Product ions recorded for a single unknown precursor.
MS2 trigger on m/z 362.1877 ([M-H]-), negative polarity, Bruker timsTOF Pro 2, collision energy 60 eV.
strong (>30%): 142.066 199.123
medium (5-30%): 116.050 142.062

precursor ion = C22H24N3O2-
formula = C22H25N3O2
rdbe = 12
groups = amide, benzene ring, pyridine, indole, piperidine
smiles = CCOc1nc(C)ccc1C(=O)N1CCC(c2c[nH]c3ccccc23)CC1
name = 3-[1-(2-ethoxy-6-methylpyridine-3-carbonyl)piperidin-4-yl]-1H-indole
